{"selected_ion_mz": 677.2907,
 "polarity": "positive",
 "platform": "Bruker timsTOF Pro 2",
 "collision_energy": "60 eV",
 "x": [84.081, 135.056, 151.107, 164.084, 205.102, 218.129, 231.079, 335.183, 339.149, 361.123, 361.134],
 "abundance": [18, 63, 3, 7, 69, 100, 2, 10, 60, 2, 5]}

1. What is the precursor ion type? [2M+H]+
2. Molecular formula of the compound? C15H22N4O3S
3. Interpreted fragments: 218.129 C12H16N3O+; 135.056 C7H7N2O+; 84.081 C5H10N+
4. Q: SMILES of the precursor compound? C1Cc2[nH]nc(C(=O)N3CCCC(N4CCCS4(=O)=O)C3)c2C1
